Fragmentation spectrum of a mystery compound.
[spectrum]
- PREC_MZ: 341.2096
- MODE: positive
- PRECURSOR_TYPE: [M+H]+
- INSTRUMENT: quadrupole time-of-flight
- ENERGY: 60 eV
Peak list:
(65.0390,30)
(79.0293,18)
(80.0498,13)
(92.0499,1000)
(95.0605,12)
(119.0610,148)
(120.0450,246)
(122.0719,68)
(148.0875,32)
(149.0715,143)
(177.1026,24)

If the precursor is [M+H]+, then M = 341.2096 - 1.0073 = 340.2023 Da.
Mass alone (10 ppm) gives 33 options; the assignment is C18H24N6O, error +3.4 ppm, RDBE 10.
Fragment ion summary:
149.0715 C8H9N2O+, loss of C10H16N4
122.0719 C6H8N3+, loss of C12H17N3O
120.0450 C7H6NO+, loss of C11H19N5
119.0610 C7H7N2+, loss of C11H18N4O
92.0499 C6H6N+, loss of C12H19N5O
Portions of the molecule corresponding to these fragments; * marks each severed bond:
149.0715 *CNC(=O)c1cccc(C)n1
120.0450 *C(=O)c1cccc(C)n1
92.0499 *c1cccc(C)n1
The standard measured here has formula C18H24N6O and structure Cc1cccc(C(=O)NCCCN2CCN(c3ncccn3)CC2)n1.
